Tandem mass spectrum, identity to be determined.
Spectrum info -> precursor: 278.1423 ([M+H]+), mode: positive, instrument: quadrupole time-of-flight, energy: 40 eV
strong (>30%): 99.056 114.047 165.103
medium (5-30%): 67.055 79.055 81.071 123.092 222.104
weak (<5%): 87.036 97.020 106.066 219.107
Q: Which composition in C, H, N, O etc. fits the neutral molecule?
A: C13H16FN5O
Q: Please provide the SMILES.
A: Cc1nnc(CC2CCC(Nc3ncc(F)cn3)C2)o1
